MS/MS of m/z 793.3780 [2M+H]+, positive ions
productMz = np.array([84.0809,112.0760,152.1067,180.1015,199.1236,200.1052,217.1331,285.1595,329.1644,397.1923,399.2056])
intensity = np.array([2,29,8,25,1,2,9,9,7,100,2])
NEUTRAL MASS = 396.1849
FORMULA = C23H25FN2O3
PRECURSOR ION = C46H51F2N4O6+
FRAGMENTS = 397.1923 C23H26FN2O3+, 329.1644 C22H21N2O+, 285.1595 C17H21N2O2+, 217.1331 C13H17N2O+, 180.1015 C10H14NO2+, 152.1067 C9H14NO+, 112.0760 C6H10NO+
SMILES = O=C(Nc1cccc(COc2cccc(F)c2)c1)C1CCN(C(=O)C2CC2)CC1
INSTRUMENT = Bruker timsTOF Pro 2
COLLISION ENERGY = 20/40/60 eV combined
CCS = 268.0
